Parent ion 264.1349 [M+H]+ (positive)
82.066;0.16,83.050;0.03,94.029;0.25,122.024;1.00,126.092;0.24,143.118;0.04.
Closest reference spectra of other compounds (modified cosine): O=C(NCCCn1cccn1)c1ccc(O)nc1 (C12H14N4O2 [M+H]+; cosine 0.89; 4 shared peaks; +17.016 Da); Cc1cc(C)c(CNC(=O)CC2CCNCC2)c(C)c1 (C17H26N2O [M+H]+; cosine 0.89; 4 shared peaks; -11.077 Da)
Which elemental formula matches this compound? C13H17N3O3
Give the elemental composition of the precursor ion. C13H18N3O3+
Interpreted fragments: 126.092 C7H12NO+, 122.024 C6H4NO2+, 94.029 C5H4NO+
Propose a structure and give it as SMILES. NC(=O)CC1CCN(C(=O)c2ccc(O)nc2)CC1
Instrument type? Bruker timsTOF Pro 2
CE: 40 eV
CCS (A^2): 160.0
